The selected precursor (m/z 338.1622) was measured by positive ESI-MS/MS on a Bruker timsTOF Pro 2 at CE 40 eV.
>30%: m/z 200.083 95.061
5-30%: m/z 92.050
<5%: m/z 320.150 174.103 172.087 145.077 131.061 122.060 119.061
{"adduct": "[M+H]+", "formula": "C18H19N5O2", "rdbe": "12", "smiles": "COc1ccc(C)nc1NC(=O)c1ccc(-n2nc(C)cc2C)nc1"}
